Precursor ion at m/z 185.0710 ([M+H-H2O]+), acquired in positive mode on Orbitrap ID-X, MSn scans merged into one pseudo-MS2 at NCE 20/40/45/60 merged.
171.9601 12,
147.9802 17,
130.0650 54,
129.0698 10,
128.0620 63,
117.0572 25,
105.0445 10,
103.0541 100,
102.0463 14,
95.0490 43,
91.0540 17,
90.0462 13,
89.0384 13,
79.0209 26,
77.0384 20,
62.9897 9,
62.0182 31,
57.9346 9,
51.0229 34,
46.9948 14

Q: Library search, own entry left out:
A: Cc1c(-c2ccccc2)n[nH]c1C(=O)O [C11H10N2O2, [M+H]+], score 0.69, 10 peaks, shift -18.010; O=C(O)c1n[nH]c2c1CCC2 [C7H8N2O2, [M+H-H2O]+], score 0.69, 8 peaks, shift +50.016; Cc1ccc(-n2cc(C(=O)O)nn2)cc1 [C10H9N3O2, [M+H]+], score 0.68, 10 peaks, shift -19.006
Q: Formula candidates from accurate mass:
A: C11H10N2O2 (+0.3 ppm), C8H14ClF3 (+3.3 ppm), C6H13F3N2S (-4.3 ppm); 4 CHNOPSFCl formulas within 5 ppm
Q: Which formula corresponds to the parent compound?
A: C11H10N2O2
Q: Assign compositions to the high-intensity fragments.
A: 91.0540 C7H7+, 89.0384 C7H5+, 77.0384 C6H5+
Q: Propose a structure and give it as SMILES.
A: Cc1ccccc1-c1cc(C(=O)O)[nH]n1
